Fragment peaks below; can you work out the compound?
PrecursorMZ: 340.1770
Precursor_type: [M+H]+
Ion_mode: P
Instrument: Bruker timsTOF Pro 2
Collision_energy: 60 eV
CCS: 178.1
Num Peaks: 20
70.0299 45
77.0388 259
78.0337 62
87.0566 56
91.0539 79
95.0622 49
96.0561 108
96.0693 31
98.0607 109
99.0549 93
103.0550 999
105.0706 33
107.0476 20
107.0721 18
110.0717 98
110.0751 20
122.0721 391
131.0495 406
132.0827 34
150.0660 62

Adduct [M+H]+ -> M = 340.1770 - 1.0073 = 339.1697 Da
Taking C18H21N5O2 from the 31 candidates at 10 ppm (+0.6 ppm error, RDBE 11).
Fragment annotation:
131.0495 C9H7O+, loss of C9H15N5O
122.0721 C6H8N3+, loss of C12H14N2O2
110.0717 C5H8N3+, loss of C13H14N2O2
103.0550 C8H7+, loss of C10H15N5O2
98.0607 C5H8NO+, loss of C13H14N4O
96.0561 C4H6N3+, loss of C14H16N2O2
77.0388 C6H5+, loss of C12H17N5O2; phenyl
Solution: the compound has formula C18H21N5O2 and SMILES C(=O)(C1CCc2nncn2C1)N1CCNC(=O)CC1c1ccccc1.
Mirror-image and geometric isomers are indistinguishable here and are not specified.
